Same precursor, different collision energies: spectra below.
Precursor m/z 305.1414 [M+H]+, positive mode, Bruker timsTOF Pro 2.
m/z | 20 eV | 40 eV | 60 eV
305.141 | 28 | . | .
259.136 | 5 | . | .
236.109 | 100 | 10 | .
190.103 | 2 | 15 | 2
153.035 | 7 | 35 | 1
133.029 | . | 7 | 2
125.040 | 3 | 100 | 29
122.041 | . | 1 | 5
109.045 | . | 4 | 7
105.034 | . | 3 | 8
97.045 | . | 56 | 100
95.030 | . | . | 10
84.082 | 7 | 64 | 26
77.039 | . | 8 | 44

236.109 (C13H15FNO2+) dominates at low energy and 97.045 (C6H6F+) at high energy.
Q: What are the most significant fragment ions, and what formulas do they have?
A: 236.109 C13H15FNO2+; 190.103 C12H13FN+; 153.035 C8H6FO2+; 125.040 C7H6FO+; 97.045 C6H6F+; 95.030 C6H4F+; 84.082 C5H10N+
Q: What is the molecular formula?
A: C15H17FN4O2
Q: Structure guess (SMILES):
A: O=C(O)C(c1ccccc1F)N1CCCC(n2cncn2)C1
